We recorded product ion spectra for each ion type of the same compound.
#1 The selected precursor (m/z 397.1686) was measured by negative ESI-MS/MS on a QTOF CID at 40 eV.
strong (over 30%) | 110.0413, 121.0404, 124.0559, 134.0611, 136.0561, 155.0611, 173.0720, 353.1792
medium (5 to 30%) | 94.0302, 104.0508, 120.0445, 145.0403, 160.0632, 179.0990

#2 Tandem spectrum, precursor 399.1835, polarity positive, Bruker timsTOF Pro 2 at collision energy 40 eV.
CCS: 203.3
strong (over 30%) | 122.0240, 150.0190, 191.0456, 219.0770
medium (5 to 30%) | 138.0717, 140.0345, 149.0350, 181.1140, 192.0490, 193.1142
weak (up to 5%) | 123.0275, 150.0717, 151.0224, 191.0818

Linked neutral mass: 398.1759 from 397.1686 as [M-H]-; 398.1762 from 399.1835 as [M+H]+
FORMULA	C21H23FN4O3
FRAGMENTS	from the [M+H]+ precursor, 219.0770 C11H11N2O3+; 191.0456 C9H7N2O3+; 181.1140 C10H14FN2+; 150.0190 C7H4NO3+; 122.0240 C6H4NO2+
NAME	6-[(1-{[4-(4-fluorophenyl)piperazin-1-yl]methyl}cyclopropyl)carbamoyl]pyridine-3-carboxylic acid
SMILES	O=C(O)c1ccc(C(=O)NC2(CN3CCN(c4ccc(F)cc4)CC3)CC2)nc1
